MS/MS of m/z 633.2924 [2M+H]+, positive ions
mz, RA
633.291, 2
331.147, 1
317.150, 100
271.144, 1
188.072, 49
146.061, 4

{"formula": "C17H20N2O4", "groups": "carboxylic acid, amide, benzene ring, pyrrolidine", "smiles": "CC(=O)N1CCc2cc(C(=O)N3CCC(C)(C(=O)O)C3)ccc21", "instrument": "Bruker timsTOF Pro 2", "collision_energy": "20/40/60 eV combined", "ccs": "234.7"}
